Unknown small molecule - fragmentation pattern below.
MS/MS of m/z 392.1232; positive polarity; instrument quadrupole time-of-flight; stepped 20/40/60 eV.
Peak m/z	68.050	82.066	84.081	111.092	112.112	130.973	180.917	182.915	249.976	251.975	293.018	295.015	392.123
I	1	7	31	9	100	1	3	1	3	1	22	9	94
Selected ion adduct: [M+H]+. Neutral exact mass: 391.1155. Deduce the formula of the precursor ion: C16H27ClN3O2S2+. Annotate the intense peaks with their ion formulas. 293.018 C10H14ClN2O2S2+; 112.112 C7H14N+; 111.092 C6H11N2+; 84.081 C5H10N+; 82.066 C5H8N+. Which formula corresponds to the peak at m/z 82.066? C5H8N+. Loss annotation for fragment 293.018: C6H13N. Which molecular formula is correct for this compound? C16H26ClN3O2S2. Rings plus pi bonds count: 5. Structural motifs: tertiary amine, sulfonamide, pyrrolidine, thiophene, aryl chloride. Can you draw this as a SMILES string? CN1CCCC1CCN1CCCN(S(=O)(=O)c2ccc(Cl)s2)CC1.
